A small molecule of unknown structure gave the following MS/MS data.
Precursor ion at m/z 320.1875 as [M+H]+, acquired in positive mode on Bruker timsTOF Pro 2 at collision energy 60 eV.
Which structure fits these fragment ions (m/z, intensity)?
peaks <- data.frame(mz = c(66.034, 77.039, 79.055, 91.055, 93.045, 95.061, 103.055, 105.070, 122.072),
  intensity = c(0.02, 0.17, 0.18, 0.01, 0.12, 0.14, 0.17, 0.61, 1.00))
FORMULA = C19H21N5
GROUPS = aniline nitrogen, benzene ring, imidazole, pyrimidine
SMILES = Cc1cc(N2CCc3c(ncn3CCc3ccccc3)C2)ncn1
